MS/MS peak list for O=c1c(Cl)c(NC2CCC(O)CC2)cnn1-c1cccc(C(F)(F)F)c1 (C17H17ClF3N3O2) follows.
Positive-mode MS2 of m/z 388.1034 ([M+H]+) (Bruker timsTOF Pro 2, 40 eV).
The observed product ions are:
m/z;intensidade;atribuição
79.055;3;C6H7+
81.071;10;C6H9+
270.025;59;
290.031;100;C11H8ClF3N3O+
388.105;13;C17H18ClF3N3O2+
Collision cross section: 192.0
